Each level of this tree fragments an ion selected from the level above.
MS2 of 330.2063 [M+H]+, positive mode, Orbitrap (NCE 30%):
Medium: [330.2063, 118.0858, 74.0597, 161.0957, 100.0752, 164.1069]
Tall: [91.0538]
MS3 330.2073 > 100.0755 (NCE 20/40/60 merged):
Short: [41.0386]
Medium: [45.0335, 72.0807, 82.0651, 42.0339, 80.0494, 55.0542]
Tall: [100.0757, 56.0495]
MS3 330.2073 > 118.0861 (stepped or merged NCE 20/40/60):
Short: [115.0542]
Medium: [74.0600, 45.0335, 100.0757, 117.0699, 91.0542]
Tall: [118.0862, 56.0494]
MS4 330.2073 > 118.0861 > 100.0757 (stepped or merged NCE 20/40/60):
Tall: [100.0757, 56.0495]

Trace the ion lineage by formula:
C20H28NO3+ -(C15H18O2)-> C5H10NO+
C20H28NO3+ -(C15H16O)-> C5H12NO2+ -(H2O)-> C5H10NO+
{"formula": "C20H27NO3", "smiles": "Cc1ccc(OCC(O)CN(CCO)Cc2ccccc2)c(C)c1"}
